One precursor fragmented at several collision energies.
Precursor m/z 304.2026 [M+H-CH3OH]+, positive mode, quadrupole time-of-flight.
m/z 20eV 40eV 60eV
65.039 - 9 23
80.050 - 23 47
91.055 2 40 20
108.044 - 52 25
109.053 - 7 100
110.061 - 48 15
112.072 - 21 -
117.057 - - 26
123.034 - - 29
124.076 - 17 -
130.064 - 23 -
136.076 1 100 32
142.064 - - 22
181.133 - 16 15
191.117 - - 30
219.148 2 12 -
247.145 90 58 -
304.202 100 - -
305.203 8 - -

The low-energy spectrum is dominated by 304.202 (C17H26N3O2+), the high-energy spectrum by 109.053 (C6H7NO+).
1. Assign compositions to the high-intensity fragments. 247.145 C14H19N2O2+; 219.148 C13H19N2O+; 191.117 C11H15N2O+; 181.133 C10H17N2O+; 142.064 C10H8N+; 136.076 C8H10NO+; 130.064 C9H8N+; 124.076 C7H10NO+
2. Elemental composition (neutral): C18H29N3O3
3. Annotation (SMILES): Cc1cccc(OC2CCN(CC(O)CN3CCOCC3)CC2)n1
